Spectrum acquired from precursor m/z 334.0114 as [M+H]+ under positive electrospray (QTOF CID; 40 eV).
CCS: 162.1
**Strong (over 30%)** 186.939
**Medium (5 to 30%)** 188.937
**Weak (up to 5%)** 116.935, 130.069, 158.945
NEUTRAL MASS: 333.0034
FORMULA: C12H16BrNO3S
SMILES: Cc1oc(Br)cc1C(=O)N1CCS(=O)CC(C)C1
